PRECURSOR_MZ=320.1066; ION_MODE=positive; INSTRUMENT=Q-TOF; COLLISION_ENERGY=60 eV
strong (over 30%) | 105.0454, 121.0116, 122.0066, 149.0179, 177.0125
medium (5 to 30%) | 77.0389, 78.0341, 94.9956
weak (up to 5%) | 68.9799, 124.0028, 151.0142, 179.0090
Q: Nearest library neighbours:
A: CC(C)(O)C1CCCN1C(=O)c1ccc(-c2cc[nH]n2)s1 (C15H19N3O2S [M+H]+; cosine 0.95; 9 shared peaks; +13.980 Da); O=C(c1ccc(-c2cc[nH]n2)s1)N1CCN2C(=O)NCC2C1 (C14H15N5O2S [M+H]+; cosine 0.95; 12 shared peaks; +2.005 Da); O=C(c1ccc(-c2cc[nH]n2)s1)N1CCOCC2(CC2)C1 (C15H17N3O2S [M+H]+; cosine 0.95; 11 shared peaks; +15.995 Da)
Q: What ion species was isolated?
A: [M+H]+
Q: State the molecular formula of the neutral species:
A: C15H17N3O3S
Q: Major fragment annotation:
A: 177.0125 C8H5N2OS+; 149.0179 C7H5N2S+; 122.0066 C6H4NS+
Q: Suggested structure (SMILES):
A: CC1CCN(C(=O)c2ccc(-c3cc[nH]n3)s2)C(C(=O)O)C1
Q: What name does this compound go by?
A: 4-methyl-1-[5-(1H-pyrazol-3-yl)thiophene-2-carbonyl]piperidine-2-carboxylic acid
